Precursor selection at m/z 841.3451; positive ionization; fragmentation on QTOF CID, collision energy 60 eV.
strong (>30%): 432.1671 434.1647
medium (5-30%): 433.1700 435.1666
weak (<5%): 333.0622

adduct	[2M+Na]+
formula	C20H28ClN3O4
precursor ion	C40H56Cl2N6NaO8+
